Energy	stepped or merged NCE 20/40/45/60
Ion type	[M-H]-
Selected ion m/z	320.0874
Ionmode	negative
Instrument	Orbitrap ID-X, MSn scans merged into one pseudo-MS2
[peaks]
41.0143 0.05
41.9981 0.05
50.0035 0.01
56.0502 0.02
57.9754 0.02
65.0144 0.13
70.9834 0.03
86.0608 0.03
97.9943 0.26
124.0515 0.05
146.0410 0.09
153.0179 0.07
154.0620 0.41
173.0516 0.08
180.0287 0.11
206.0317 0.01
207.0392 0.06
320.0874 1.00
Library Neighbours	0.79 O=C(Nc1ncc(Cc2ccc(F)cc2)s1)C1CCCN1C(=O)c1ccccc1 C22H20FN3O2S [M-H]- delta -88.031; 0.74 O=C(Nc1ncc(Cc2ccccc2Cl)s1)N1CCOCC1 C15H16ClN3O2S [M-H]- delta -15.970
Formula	C15H16FN3O2S
Precursor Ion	C15H15FN3O2S-
Fragments	207.0392 C10H8FN2S-; 97.9943 C3H2N2S-; 65.0144 C3HN2-; 41.9981 CNO-; 41.0143 CHN2-
Diagnostic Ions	41.9981 = cyanate
Smiles	O=C(Nc1ncc(Cc2cccc(F)c2)s1)N1CCOCC1
